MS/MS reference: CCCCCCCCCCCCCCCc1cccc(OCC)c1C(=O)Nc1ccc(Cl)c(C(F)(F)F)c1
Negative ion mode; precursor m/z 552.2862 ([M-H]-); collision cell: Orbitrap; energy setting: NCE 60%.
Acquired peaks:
over 30%: 193.9985
5 to 30%: 219.9777,303.2681
up to 5%: 106.0422,199.9711,524.2551
